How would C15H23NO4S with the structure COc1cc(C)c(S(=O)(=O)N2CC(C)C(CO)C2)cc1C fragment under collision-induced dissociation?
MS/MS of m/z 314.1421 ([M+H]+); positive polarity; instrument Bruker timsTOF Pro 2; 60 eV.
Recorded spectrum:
 mass/charge    Intensity   annotation
--------------------------------------
      65.039           37        C5H5+
      77.039          586        C6H5+
      79.055          366        C6H7+
      80.050           20       C5H6N+
      81.057           23       C5H7N+
      91.055         1000        C7H7+
      96.082           39      C6H10N+
     102.047           24        C8H6+
     103.055          389        C8H7+
     105.035           23
     105.071          247        C8H9+
     108.058           34
     115.055           21        C9H7+
     119.050           70       C8H7O+
     120.058          249       C8H8O+
     123.082           53      C8H11O+
     135.081          202      C9H11O+
     151.077           43
